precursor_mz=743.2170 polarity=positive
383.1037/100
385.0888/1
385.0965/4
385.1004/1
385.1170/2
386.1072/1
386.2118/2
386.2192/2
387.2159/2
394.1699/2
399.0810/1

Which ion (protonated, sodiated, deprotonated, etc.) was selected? [2M+Na]+
Candidate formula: C18H20N2O4S
Precursor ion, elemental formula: C36H40N4NaO8S2+
MS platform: Bruker timsTOF Pro 2
Energy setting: 40 eV
Collision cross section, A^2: 271.0
